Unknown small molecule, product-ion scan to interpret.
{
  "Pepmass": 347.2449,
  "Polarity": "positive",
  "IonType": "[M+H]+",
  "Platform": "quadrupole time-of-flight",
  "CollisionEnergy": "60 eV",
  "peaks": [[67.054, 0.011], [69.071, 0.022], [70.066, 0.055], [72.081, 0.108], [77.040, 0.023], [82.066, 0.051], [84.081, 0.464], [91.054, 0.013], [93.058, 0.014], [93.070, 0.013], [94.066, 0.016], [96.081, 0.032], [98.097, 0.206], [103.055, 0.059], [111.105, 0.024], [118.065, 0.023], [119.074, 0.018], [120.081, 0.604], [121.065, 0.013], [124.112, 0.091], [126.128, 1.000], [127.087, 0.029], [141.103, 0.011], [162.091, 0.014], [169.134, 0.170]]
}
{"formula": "C19H30N4O2", "rdbe": "7", "groups": "amide, tertiary amine, urea, benzene ring, piperidine", "smiles": "O=C(C)Nc1ccc(CCNC(=O)NC2CCN(CCC)CC2)cc1"}
